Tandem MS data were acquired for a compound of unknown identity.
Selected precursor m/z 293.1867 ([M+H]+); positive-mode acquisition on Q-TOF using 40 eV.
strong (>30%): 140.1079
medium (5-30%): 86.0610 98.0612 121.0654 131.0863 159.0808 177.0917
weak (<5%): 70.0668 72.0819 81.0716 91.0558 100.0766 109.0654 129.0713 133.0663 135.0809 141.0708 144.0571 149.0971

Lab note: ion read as [M+H]+, so M = 293.1867 - 1.0073 = 292.1794 Da.
There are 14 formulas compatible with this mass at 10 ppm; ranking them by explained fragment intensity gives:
C16H24N2O3 +2.5 ppm, 85%
C9H21FN8O2 +7.8 ppm, 79%
C10H25N6O2P +6.0 ppm, 70%
C16H24N2O3 (+2.5 ppm, RDBE 6) gives the best fit to the product ions.
Peak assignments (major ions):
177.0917 C11H13O2+, loss of C5H12N2O
159.0808 C11H11O+, loss of C5H14N2O2
140.1079 C8H14NO+, loss of C8H11NO2
131.0863 C10H11+, loss of C6H14N2O3
121.0654 C8H9O+, loss of C8H16N2O2
98.0612 C5H8NO+, loss of C11H17NO2
86.0610 C4H8NO+, loss of C12H17NO2
This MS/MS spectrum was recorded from Cc1ccccc1OCCCC(=O)NCC(C)(C)C(N)=O, which has the formula C16H24N2O3.
